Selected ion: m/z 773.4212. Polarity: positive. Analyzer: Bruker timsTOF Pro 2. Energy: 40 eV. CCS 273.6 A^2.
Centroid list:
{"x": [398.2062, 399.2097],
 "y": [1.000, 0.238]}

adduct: [2M+Na]+
neutral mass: 375.2158
formula: C20H29N3O4
